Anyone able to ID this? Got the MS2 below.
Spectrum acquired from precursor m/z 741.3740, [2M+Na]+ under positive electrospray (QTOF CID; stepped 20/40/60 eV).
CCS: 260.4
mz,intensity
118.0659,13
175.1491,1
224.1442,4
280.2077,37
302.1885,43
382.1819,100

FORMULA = C21H29NO2S
GROUPS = aniline nitrogen; benzene ring
SMILES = Cc1cc(C(C)(C)C)cc(C)c1CNc1ccccc1CS(C)(=O)=O
NAME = N-[(4-tert-butyl-2,6-dimethylphenyl)methyl]-2-(methanesulfonylmethyl)aniline
